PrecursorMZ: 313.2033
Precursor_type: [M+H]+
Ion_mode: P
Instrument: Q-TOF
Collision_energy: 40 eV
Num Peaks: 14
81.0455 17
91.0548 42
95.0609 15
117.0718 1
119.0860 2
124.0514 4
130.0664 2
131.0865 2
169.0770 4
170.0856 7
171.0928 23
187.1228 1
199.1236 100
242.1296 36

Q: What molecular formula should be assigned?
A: C18H24N4O
Q: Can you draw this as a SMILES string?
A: CN(C(=O)NCc1nccn1CCCc1ccccc1)C1CC1
